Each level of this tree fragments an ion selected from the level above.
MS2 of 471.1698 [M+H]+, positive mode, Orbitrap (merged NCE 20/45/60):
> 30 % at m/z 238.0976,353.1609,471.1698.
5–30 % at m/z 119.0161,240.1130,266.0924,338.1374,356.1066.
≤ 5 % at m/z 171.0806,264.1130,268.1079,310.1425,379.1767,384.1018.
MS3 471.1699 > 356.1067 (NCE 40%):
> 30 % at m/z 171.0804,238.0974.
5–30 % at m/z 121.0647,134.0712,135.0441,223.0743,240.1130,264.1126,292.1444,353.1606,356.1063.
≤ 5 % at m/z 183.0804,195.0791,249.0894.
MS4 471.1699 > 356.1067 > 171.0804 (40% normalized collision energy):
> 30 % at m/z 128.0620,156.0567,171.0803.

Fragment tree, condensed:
C23H27N4O5S+ -(C5H9NO2)-> C18H18N3O3S+
FORMULA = C23H26N4O5S
SMILES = COc1ccc(-c2cc(C(=O)N3CCOCC3)c3c(C)nn(C4CCS(=O)(=O)C4)c3n2)cc1
